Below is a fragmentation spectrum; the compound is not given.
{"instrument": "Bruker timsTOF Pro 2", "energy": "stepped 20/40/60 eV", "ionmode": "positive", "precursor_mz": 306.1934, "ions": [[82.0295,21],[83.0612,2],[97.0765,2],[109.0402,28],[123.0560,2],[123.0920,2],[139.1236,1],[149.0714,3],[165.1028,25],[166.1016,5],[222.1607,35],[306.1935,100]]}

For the [M+H]+ case the neutral comes to 306.1934 - 1.0073 = 305.1861 Da.
Searched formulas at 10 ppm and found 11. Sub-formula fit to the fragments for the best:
C15H23N5O2 +3.1 ppm, 96%
C10H24ClN9 +5.9 ppm, 79%
C10H21F2N9 -8.8 ppm, 79%
Since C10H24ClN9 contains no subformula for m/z 82.0295, and C15H23N5O2 yields C4H4NO+, the latter is preferred.
Best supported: C15H23N5O2, mass error +3.1 ppm, RDBE 7.
Explained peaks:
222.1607 C12H20N3O+, loss of C3H4N2O
165.1028 C9H13N2O+, loss of C6H11N3O
149.0714 C8H9N2O+, loss of C7H15N3O
109.0402 C5H5N2O+, loss of C10H19N3O
82.0295 C4H4NO+, loss of C11H20N4O
Interpreted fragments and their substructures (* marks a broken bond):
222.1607 *C(C)(C)NC(=O)c1cn(C)nc1C(C)(C)C
165.1028 *C(=O)c1cn(C)nc1C(C)(C)C
82.0295 *C(=O)NC(*)(C)C
We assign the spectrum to 3-tert-butyl-1-methyl-N-[2-(3-methyl-1,2,4-oxadiazol-5-yl)propan-2-yl]-1H-pyrazole-4-carboxamide, formula C15H23N5O2, SMILES Cc1noc(C(C)(C)NC(=O)c2cn(C)nc2C(C)(C)C)n1.
